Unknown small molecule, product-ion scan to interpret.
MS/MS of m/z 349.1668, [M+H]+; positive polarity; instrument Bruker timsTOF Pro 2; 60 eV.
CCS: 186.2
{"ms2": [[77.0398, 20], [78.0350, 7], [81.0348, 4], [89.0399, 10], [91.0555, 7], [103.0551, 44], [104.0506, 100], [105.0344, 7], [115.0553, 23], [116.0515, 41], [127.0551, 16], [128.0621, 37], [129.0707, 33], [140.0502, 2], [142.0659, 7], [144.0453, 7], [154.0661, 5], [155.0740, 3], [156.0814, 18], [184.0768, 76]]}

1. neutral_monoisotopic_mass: 348.1586
2. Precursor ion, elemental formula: C20H21N4O2+
3. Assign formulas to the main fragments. 184.0768 C12H10NO+; 156.0814 C11H10N+; 116.0515 C8H6N+; 104.0506 C7H6N+; 77.0398 C6H5+
4. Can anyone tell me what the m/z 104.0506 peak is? C7H6N+
5. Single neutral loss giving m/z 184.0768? C8H11N3O
6. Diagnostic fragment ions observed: 77.0398 = phenyl
7. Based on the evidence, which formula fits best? C20H20N4O2
8. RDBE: 13
9. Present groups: amide, benzene ring, alkyne
10. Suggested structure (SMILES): C#CCCC1(CCNC(=O)c2nc(-c3ccccc3)oc2C2CC2)N=N1
